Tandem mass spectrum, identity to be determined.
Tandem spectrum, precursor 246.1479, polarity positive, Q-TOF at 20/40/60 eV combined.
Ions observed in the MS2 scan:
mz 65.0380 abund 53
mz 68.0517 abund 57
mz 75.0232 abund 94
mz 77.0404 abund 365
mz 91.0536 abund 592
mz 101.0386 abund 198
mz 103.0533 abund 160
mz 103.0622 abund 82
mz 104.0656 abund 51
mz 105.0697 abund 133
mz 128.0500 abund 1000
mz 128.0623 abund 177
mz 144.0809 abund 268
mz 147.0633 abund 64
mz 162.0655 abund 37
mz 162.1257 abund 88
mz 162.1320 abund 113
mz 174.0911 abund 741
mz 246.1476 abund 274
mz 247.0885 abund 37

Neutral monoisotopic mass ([M+H-CH3OH]+): 246.1479 + 31.0189 = 277.1668 Da
Of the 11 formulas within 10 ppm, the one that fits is C16H23NO3 (-3.4 ppm, RDBE 6).
Identify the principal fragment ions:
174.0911 C11H12NO+, loss of C4H8O
144.0809 C10H10N+, loss of C5H10O2
128.0623 C10H8+, loss of C5H12NO2
128.0500 C9H6N+, loss of C6H14O2
101.0386 C8H5+, loss of C7H15NO2
91.0536 C7H7+, loss of C8H13NO2; benzyl/tropylium
77.0404 C6H5+, loss of C9H15NO2; phenyl
Substructure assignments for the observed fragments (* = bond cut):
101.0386 *CC(*)c1ccccc1
91.0536 *C(*)c1ccccc1
77.0404 *c1ccccc1
What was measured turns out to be COCCC(=O)N1CC(c2ccccc2)OCC1(C)C, i.e. C16H23NO3.
Without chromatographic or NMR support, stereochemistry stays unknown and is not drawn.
